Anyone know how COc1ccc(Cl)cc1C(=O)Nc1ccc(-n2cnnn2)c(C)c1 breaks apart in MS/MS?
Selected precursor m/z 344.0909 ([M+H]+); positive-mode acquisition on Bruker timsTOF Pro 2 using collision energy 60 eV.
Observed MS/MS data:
<masses>75.024 77.039 97.992 111.000 125.987 153.982 169.005</masses>
<heights>11 11 13 65 100 21 44</heights>
<assignment>"C6H3+" "C6H5+" "C5H3Cl+" "C6H4Cl+" "" "" "C8H6ClO2+"</assignment>
